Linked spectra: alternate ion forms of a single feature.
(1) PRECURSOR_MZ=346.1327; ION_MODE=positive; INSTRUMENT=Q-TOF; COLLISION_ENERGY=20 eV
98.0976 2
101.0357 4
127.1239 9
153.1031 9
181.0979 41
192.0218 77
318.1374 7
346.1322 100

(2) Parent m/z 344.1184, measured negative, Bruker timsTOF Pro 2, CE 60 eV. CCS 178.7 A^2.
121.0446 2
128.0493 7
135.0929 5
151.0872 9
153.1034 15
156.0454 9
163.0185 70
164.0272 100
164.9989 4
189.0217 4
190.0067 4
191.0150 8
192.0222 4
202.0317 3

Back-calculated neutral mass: 345.1254 from 346.1327 as [M+H]+; 345.1257 from 344.1184 as [M-H]-.
- So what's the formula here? C18H20ClN3O2
- Main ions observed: from the [M-H]- precursor, 164.0272 C9H7ClN-; 156.0454 C10H6NO-; 153.1034 C8H13N2O-; 151.0872 C8H11N2O-; 128.0493 C9H6N-
- Output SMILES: Cc1[nH]c2ccc(Cl)cc2c1C(=O)N1CC(=O)NC2CCCCC21
